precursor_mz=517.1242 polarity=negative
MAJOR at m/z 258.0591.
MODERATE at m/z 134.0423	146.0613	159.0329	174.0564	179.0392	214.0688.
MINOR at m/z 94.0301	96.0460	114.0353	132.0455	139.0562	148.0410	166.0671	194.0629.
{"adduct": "[2M-H]-", "neutral_mass": "259.0656", "formula": "C11H11F2NO4", "fragments": "214.0688 C10H10F2NO2-; 179.0392 C9H6FNO2-; 174.0564 C10H8NO2-; 166.0671 C9H9FNO-; 146.0613 C9H8NO-; 134.0423 C5H6F2NO-; 96.0460 C5H6NO-", "name": "5-{[(2,2-difluoro-1-methylcyclopropyl)formamido]methyl}furan-2-carboxylic acid", "smiles": "CC1(C(=O)NCc2ccc(C(=O)O)o2)CC1(F)F", "instrument": "Bruker timsTOF Pro 2", "collision_energy": "stepped 20/40/60 eV", "ccs": "210.7"}
